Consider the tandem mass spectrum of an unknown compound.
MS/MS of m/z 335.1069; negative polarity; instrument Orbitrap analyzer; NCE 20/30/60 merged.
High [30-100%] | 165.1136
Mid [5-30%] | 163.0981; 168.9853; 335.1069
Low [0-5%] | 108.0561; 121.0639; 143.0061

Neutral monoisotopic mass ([M-H]-): 335.1069 + 1.0073 = 336.1142 Da
Accurate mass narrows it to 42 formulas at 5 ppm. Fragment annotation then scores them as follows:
C9H20N8O2S2 -2.6 ppm, 100%
C15H18FN4O2P -2.9 ppm, 100%
C16H18ClFN4O -3.4 ppm, 100%
While C16H18ClFN4O and C9H20N8O2S2 explain an equal share of the peaks, the assignment goes to C16H18ClFN4O (-3.4 ppm, RDBE 9).
Explained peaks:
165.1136 C8H13N4-, loss of C8H4ClFO
163.0981 C8H11N4-, loss of C8H6ClFO
Likely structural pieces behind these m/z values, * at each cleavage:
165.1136 *N1CCC(c2n[nH]c(C)n2)CC1
163.0981 *N1CCC(c2n[nH]c(C)n2)CC1
Identified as 2-(2-CHLORO-6-FLUOROPHENYL)-1-[4-(5-METHYL-4H-1,2,4-TRIAZOL-3-YL)PIPERIDIN-1-YL]ETHAN-1-ONE (C16H18ClFN4O); SMILES: Cc1nc(C2CCN(C(=O)Cc3c(F)cccc3Cl)CC2)n[nH]1
